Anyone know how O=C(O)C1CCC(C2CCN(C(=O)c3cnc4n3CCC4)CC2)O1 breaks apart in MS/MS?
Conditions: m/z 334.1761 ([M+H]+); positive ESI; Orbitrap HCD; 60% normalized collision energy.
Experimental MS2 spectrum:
68.0495 , 5 <C4H6N+> / 69.0335 , 11 <C4H5O+> / 87.0441 , 12 <C4H7O2+> / 91.0542 , 4 <C7H7+> / 109.0760 , 15 <C6H9N2+> / 122.0839 , 5 / 135.0553 , 100 <C7H7N2O+> / 137.0710 , 12 <C7H9N2O+> / 153.0660 , 10 / 248.1397 , 4 <C13H18N3O2+> / 306.1816 , 47 <C16H24N3O3+> / 334.1764 , 8 <C17H24N3O4+>
